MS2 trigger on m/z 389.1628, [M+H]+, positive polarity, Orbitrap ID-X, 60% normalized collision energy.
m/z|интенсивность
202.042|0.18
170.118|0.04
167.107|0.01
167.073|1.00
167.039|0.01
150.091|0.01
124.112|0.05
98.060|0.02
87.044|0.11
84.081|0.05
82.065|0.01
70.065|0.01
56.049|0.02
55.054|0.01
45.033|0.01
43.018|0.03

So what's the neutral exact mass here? 388.1554. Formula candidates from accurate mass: C14H24F4N4O2S (-0.2 ppm), C21H25ClN2O3 (+0.4 ppm), C16H22F2N4O5 (-0.8 ppm), C15H20N10OS (+3.3 ppm); 53 CHNOPSFCl formulas within 5 ppm. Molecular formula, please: C21H25ClN2O3. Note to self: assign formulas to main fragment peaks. 202.042 C12H9ClN+; 170.118 C9H16NO2+; 167.073 C12H9N+; 124.112 C8H14N+; 87.044 C4H7O2+; 84.081 C5H10N+. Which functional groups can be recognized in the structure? carboxylic acid; tertiary amine; benzene ring; pyridine; piperidine; aryl chloride. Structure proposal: O=C(O)CCCN1CCC(OC(c2ccc(Cl)cc2)c2ccccn2)CC1. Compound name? Bepotastine.
